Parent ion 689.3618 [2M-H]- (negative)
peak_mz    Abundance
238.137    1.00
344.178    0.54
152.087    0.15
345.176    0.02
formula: C19H24FN3O2
groups: phenol; tertiary amine; urea; benzene ring; aryl fluoride
smiles: CN(C)Cc1ccc(CNC(=O)N(C)Cc2ccc(O)cc2)cc1F
instrument: Bruker timsTOF Pro 2
collision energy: 20/40/60 eV combined
ccs: 262.0
